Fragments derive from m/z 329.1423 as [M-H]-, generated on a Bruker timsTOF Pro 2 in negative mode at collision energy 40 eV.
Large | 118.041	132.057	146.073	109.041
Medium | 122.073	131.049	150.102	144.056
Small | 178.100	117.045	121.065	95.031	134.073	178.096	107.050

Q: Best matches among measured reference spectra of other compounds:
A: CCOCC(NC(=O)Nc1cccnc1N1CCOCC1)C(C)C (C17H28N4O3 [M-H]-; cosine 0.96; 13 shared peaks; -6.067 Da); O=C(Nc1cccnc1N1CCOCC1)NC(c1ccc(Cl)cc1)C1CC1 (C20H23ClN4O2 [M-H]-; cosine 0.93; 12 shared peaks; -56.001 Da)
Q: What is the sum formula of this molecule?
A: C17H19FN4O2
Q: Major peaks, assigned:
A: 146.073 C8H8N3-, 132.057 C7H6N3-, 118.041 C6H4N3-
Q: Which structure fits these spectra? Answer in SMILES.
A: O=C(NCc1cccc(F)c1)Nc1cccnc1N1CCOCC1
